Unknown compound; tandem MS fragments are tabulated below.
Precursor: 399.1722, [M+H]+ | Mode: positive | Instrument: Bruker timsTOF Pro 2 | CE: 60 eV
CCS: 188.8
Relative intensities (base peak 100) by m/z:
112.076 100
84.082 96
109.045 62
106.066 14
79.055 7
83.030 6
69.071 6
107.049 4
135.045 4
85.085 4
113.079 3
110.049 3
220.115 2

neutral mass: 398.1642
precursor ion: C22H24FN2O4+
fragments: 112.076 C6H10NO+, 109.045 C7H6F+, 107.049 C7H7O+, 106.066 C7H8N+, 84.082 C5H10N+, 69.071 C5H9+
diagnostic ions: 109.045 = fluorobenzyl, 84.082 = tetrahydropyridinium (piperidine type)
formula: C22H23FN2O4
rdbe: 12
groups: carboxylic acid; amide; benzene ring; piperidine; aryl fluoride
smiles: O=C(NC(C(=O)O)c1ccccc1)C1CCCN(C(=O)Cc2ccc(F)cc2)C1
name: (2R)-2-({1-[2-(4-fluorophenyl)acetyl]piperidin-3-yl}formamido)-2-phenylacetic acid
